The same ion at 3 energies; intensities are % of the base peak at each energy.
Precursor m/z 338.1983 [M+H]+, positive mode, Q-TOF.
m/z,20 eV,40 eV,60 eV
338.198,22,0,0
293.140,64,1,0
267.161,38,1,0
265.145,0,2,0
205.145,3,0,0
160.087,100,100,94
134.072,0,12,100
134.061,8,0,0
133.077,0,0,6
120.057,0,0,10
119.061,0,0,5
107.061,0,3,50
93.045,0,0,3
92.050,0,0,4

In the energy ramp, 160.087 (C9H10N3+) starts as the base peak and 134.072 (C7H8N3+) ends as it.
Question: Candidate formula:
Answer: C19H23N5O
Question: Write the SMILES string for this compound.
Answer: N(CC)C(=O)c1ccc(NCc2cn3c(C)cc(C)nc3n2)c(C)c1
Question: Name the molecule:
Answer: 4-[({5,7-dimethylimidazo[1,2-a]pyrimidin-2-yl}methyl)amino]-N-ethyl-3-methylbenzamide
